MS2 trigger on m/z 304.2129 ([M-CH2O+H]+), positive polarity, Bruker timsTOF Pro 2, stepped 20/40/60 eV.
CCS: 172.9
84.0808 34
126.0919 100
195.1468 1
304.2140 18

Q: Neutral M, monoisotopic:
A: 333.2165
Q: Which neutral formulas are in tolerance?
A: C17H35NOS2 (+0.5 ppm), C17H27N5O2 (-0.9 ppm), C16H31NO6 (+3.2 ppm), C16H32ClN3O2 (-6.4 ppm); 10 CHNOPSFCl formulas within 10 ppm
Q: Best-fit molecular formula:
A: C17H27N5O2
Q: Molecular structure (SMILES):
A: Cc1ccc(N2CCCC(NCCC(=O)N3CCOCC3)C2)nn1
